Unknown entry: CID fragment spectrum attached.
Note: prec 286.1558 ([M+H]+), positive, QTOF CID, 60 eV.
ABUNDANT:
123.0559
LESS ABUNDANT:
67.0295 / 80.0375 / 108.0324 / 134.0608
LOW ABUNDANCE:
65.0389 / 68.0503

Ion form [M+H]+; neutral M computed as 286.1558 - 1.0073 = 285.1485.
Elemental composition C16H19N3O2 (+2.8 ppm, RDBE 9), picked from 21 formulas within 10 ppm.
Going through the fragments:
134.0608 C8H8NO+, loss of C8H12N2O
123.0559 C6H7N2O+, loss of C10H13NO
108.0324 C5H4N2O+, loss of C11H16NO
80.0375 C4H4N2+, loss of C12H16NO2
67.0295 C3H3N2+, loss of C13H17NO2
Substructures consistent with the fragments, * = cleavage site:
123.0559 *C(=O)c1cc(CC)n[nH]1
108.0324 *Cc1cc(C(*)=O)[nH]n1
80.0375 *Cc1cc(*)[nH]n1
67.0295 *c1cc(*)[nH]n1
Name: 4-(3-ethyl-1H-pyrazole-5-carbonyl)-2,7-dimethyl-3,4-dihydro-2H-1,4-benzoxazine; Formula: C16H19N3O2; SMILES: CCc1cc(C(=O)N2CC(C)Oc3cc(C)ccc32)[nH]n1
